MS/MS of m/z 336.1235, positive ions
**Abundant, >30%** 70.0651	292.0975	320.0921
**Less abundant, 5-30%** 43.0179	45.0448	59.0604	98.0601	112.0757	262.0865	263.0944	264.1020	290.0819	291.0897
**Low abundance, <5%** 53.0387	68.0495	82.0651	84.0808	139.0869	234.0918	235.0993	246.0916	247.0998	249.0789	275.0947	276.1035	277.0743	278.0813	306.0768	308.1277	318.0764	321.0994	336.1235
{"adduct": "[M]+", "formula": "C20H18NO4+", "fragments": "320.0921 C19H14NO4+; 292.0975 C18H14NO3+; 264.1020 C17H14NO2+", "class": "Alkaloids and derivatives / Protoberberine alkaloids and derivatives", "np_class": "Alkaloids; Tyrosine alkaloids; Protoberberine alkaloids", "name": "Epiberberine", "smiles": "COc1cc2c(cc1OC)-c1cc3ccc4c(c3c[n+]1CC2)OCO4", "instrument": "Orbitrap ID-X", "collision_energy": "NCE 60%"}
